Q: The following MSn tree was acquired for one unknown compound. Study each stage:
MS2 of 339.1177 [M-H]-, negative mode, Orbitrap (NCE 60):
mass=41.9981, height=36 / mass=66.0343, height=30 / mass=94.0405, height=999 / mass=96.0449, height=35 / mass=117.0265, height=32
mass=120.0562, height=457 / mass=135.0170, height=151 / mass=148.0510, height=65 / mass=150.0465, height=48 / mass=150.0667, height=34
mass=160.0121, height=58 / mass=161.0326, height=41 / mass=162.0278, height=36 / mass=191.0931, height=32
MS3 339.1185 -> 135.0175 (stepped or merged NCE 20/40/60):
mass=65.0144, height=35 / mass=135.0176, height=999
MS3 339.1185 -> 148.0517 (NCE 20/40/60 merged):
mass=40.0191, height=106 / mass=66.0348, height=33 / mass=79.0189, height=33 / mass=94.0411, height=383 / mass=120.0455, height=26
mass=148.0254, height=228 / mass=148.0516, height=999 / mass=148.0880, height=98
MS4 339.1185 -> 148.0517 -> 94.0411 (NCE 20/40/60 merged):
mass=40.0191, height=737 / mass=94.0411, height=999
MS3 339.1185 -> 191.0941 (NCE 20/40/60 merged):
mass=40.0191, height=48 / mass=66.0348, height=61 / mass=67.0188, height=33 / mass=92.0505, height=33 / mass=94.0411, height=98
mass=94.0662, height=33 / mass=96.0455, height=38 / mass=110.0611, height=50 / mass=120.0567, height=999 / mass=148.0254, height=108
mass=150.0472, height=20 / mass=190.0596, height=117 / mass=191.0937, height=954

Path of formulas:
C14H14F3N6O- -(C10H12N4O)-> C4H2F3N2-
C14H14F3N6O- -(C7H8F3N3)-> C7H6N3O- -(C3H2O)-> C4H4N3-
C14H14F3N6O- -(C5H3F3N2)-> C9H11N4O-
1. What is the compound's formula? C14H15F3N6O
2. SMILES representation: O=C(C1CCc2n[nH]nc2C1)N1CCn2c(cnc2C(F)(F)F)C1
